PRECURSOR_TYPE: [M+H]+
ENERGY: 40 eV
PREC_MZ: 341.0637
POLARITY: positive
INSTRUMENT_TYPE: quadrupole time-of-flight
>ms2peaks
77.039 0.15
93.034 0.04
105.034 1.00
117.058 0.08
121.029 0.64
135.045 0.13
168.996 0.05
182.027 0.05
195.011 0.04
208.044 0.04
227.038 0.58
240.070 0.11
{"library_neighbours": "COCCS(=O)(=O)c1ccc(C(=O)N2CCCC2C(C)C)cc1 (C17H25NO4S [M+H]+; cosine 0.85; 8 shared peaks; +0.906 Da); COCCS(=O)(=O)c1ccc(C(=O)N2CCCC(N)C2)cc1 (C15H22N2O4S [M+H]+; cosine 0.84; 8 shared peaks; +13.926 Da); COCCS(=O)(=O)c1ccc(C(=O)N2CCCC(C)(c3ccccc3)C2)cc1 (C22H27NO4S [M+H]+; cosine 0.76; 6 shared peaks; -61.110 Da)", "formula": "C14H16N2O4S2", "smiles": "COCCS(=O)(=O)c1ccc(C(=O)N(C)c2nccs2)cc1"}
